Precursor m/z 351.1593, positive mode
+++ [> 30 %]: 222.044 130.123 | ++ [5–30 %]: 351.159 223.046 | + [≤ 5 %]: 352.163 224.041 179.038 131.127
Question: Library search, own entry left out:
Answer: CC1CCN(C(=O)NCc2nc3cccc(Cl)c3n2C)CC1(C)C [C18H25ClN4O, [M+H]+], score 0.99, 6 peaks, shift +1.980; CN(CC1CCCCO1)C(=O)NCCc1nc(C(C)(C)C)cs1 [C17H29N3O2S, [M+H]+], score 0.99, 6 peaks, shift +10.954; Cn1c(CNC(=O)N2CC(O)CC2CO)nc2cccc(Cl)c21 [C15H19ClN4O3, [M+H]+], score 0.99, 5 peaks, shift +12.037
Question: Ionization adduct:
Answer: [M+H]+
Question: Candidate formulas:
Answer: C17H23ClN4O2 (+3.1 ppm), C10H25F3N6S2 (-4.0 ppm), C23H23FS (+4.5 ppm), C9H24F2N6O4S (-7.9 ppm); 66 CHNOPSFCl formulas within 10 ppm
Question: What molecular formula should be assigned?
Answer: C17H23ClN4O2
Question: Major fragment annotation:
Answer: 222.044 C10H9ClN3O+, 130.123 C7H16NO+
Question: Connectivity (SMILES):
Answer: Cn1c(CNC(=O)N2CCCC(C)(CO)C2)nc2cccc(Cl)c21
Question: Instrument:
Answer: Bruker timsTOF Pro 2
Question: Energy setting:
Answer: 20 eV
Question: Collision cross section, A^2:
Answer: 182.2
